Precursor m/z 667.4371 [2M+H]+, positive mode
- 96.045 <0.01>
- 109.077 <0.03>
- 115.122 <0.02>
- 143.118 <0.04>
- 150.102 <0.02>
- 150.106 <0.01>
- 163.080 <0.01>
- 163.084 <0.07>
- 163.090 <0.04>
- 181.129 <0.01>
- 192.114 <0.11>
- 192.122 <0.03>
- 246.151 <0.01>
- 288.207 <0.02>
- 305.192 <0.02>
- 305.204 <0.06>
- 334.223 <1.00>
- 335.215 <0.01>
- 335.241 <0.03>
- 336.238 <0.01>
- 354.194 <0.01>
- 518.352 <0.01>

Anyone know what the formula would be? C17H27N5O2
Determine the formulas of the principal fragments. 334.223 C17H28N5O2+; 192.114 C10H14N3O+; 143.118 C7H15N2O+
Top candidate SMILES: CCN1CCCN(C(=O)C2CNCC2c2cnn(C)c2C)CC1=O
Chemical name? 4-[(3R,4S)-4-(1,5-dimethyl-1H-pyrazol-4-yl)pyrrolidine-3-carbonyl]-1-ethyl-1,4-diazepan-2-one
Instrument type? Bruker timsTOF Pro 2
CE: stepped 20/40/60 eV
Collision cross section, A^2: 258.3
